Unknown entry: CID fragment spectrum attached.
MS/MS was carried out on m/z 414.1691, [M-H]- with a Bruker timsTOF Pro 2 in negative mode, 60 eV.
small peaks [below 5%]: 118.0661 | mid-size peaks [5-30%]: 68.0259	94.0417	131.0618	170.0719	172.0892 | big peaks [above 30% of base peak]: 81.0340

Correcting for [M-H]-, the parent compound comes out at 414.1691 + 1.0073 = 415.1764 Da.
A 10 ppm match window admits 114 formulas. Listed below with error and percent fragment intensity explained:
C20H30ClNO6 +0.5 ppm, 100%
C16H27Cl2N9 -0.7 ppm, 100%
C22H21N7O2 +1.7 ppm, 100%
C22H21N7O2 or C16H27Cl2N9? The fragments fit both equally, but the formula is C22H21N7O2 (+1.7 ppm, RDBE 16).
Fragment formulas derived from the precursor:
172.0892 C10H10N3-, loss of C12H10N4O2
170.0719 C10H8N3-, loss of C12H12N4O2
131.0618 C8H7N2-, loss of C14H13N5O2
94.0417 C4H4N3-, loss of C18H16N4O2
68.0259 C2H2N3-, loss of C20H18N4O2
Which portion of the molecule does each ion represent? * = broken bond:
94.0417 *Cn1nccc1N*
68.0259 *n1cncn1
Structure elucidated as O=C(NCc1ccc(Cn2cncn2)cc1)C(=O)Nc1ccnn1Cc1ccccc1; its formula is C22H21N7O2.
